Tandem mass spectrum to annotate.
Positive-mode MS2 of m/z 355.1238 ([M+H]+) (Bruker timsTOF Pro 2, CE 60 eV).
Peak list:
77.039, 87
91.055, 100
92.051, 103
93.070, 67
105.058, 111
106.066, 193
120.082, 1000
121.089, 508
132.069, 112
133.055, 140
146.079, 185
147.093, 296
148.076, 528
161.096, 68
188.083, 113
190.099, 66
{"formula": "C18H18N4O2S", "name": "6-ethyl-N-[3-(4-methoxyphenyl)-1,2,4-thiadiazol-5-yl]-2-methylpyridine-3-carboxamide", "smiles": "CCc1ccc(C(=O)Nc2nc(-c3ccc(OC)cc3)ns2)c(C)n1"}
